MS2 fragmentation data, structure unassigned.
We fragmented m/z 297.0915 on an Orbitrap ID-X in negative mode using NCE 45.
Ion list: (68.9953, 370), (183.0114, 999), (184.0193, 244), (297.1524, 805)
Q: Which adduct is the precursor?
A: [M+Cl]-
Q: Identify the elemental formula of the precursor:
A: C16H14ClN4-
Q: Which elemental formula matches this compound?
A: C16H14N4
Q: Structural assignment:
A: c1cncc(C2CC2Nc2ncnc3ccccc23)c1
